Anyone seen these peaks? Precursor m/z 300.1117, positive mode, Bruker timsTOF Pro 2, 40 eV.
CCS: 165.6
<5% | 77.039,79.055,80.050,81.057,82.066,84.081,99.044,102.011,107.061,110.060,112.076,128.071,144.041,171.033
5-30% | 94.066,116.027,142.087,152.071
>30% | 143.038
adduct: [M+H]+
neutral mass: 299.1037
candidate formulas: C13H18ClN3O3 (+2.5 ppm), C19H13N3O (-4.8 ppm), C11H22FNO3S2 (+6.4 ppm), C16H14FN3O2 (-8.6 ppm), C10H22ClN3O3S (-8.7 ppm); 33 CHNOPSFCl formulas within 10 ppm
formula: C13H18ClN3O3
diagnostic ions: 84.081 = tetrahydropyridinium (piperidine type)
smiles: Cc1nn(CC(=O)N2CCCC(C(=O)O)C2)c(C)c1Cl
